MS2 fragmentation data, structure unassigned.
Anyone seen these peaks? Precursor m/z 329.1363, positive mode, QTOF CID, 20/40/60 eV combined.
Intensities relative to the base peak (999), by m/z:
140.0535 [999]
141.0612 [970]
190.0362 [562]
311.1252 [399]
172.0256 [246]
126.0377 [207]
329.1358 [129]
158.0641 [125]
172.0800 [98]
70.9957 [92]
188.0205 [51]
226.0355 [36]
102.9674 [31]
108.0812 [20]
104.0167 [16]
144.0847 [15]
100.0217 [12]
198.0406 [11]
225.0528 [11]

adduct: [M+H]+
formula: C15H24N2O2S2
name: N-cyclopentyl-2-{[2-(propan-2-yl)-1,3-thiazol-4-yl]methanesulfinyl}propanamide
smiles: CC(C)c1nc(CS(=O)C(C)C(=O)NC2CCCC2)cs1
